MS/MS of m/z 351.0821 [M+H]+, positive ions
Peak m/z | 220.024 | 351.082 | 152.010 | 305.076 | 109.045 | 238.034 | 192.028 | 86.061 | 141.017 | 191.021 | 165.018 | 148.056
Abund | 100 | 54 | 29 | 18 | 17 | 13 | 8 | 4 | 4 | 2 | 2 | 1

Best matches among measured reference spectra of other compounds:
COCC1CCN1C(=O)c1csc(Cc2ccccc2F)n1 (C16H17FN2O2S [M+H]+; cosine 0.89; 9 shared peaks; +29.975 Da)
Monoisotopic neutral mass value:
350.0737
Which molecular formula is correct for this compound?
C16H15FN2O4S
For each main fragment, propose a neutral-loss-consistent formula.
305.076 C15H14FN2O2S+, 220.024 C11H7FNOS+, 109.045 C7H6F+
What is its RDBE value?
10
Substructures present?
carboxylic acid; amide; benzene ring; morpholine; thiazole; aryl fluoride
Structure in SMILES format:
O=C(O)C1CN(C(=O)c2csc(Cc3ccccc3F)n2)CCO1
Compound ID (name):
4-{2-[(2-fluorophenyl)methyl]-1,3-thiazole-4-carbonyl}morpholine-2-carboxylic acid
Instrument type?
Bruker timsTOF Pro 2
Energy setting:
stepped 20/40/60 eV
CCS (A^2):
173.9
